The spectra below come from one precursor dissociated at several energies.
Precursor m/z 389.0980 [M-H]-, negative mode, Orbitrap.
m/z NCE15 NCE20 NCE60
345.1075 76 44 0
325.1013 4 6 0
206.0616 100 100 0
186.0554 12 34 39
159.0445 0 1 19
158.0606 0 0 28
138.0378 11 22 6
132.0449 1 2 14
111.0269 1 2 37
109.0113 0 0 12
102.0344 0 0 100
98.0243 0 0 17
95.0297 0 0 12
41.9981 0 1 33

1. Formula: C19H19FN2O4S
2. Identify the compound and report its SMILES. O=C(CCC(=O)N1CCc2sccc2C1)NC(C(=O)O)c1ccccc1F
